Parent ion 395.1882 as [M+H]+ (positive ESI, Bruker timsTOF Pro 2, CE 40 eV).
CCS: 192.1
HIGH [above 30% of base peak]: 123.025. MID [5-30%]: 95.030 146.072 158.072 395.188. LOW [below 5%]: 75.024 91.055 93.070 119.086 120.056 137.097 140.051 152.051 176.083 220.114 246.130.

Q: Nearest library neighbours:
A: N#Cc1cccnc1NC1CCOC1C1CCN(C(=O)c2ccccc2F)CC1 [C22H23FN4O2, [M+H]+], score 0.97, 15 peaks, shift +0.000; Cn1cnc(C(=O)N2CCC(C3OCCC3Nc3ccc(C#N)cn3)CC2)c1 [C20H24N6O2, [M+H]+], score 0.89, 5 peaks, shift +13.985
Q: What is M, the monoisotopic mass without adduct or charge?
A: 394.1805
Q: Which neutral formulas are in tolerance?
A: C23H27N2O2P (-0.2 ppm), C22H23FN4O2 (+1.1 ppm), C15H29F3O8 (-1.3 ppm); 100 CHNOPSFCl formulas within 10 ppm
Q: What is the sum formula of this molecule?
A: C22H23FN4O2
Q: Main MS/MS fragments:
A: 146.072 C8H8N3+; 123.025 C7H4FO+; 95.030 C6H4F+
Q: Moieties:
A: amide; nitrile; benzene ring; pyridine; piperidine; aryl fluoride
Q: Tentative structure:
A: N#Cc1ccc(NC2CCOC2C2CCN(C(=O)c3ccccc3F)CC2)nc1
Q: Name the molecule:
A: rac-6-{[(2R,3S)-2-[1-(2-fluorobenzoyl)piperidin-4-yl]oxolan-3-yl]amino}pyridine-3-carbonitrile
